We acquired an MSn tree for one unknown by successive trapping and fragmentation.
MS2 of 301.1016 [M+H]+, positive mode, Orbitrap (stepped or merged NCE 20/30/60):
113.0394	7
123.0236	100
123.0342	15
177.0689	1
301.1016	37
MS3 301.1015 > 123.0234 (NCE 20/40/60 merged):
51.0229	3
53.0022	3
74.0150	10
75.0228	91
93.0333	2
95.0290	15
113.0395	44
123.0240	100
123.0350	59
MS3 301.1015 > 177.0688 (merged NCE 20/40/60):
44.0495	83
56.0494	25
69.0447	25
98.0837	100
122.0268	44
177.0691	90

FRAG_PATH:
C13H18FN2O3S+ -(C7H5FO)-> C6H13N2O2S+
{"formula": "C13H17FN2O3S", "smiles": "c1cc(F)ccc1C(=O)N1CCCN(S(C)(=O)=O)CC1"}
